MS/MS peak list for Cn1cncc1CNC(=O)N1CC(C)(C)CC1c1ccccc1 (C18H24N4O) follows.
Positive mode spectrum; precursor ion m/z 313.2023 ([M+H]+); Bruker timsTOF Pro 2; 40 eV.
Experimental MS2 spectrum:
138.0670 (100, C6H8N3O+), 95.0610 (7, C5H7N2+), 117.0706 (6, C9H9+), 83.0614 (4, C4H7N2+), 159.1177 (3, C12H15+), 96.0685 (3, C5H8N2+)
